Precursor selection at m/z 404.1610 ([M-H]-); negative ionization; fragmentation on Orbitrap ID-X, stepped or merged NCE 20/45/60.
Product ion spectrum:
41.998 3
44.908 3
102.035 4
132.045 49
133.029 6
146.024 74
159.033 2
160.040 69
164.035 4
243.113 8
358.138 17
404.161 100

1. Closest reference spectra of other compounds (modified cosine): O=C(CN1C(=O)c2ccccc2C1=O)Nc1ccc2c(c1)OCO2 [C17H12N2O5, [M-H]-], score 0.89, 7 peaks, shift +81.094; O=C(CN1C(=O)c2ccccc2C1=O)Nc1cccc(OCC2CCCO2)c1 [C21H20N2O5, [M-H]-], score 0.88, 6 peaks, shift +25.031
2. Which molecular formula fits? C23H23N3O4
3. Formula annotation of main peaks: 243.113 C14H15N2O2-; 160.040 C9H6NO2-; 146.024 C8H4NO2-; 133.029 C8H5O2-; 132.045 C8H6NO-; 102.035 C7H4N-; 41.998 CNO-
4. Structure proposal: CC(C)CN1C(=O)CCc2cc(NC(=O)CN3C(=O)c4ccccc4C3=O)ccc21
